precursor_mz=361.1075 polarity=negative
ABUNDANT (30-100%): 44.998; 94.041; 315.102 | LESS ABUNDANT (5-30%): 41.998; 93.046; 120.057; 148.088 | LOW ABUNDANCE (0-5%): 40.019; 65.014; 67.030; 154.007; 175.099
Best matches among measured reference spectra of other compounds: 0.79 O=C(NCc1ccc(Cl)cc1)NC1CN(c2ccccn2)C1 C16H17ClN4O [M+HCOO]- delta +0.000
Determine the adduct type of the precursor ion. [M+HCOO]-
What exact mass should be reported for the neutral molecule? 316.1091
Elemental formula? C16H17ClN4O
Fragmentation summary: 315.102 C16H16ClN4O-, 148.088 C8H10N3-, 120.057 C6H6N3-, 94.041 C4H4N3-, 93.046 C5H5N2-, 41.998 CNO-
Notable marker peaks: 41.998 = cyanate
Candidate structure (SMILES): N1(C(=O)c2ccccc2Cl)CCC(Nc2ccncn2)CC1
Instrument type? Orbitrap ID-X, MSn scans merged into one pseudo-MS2
Collision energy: stepped or merged NCE 15/20/40/60
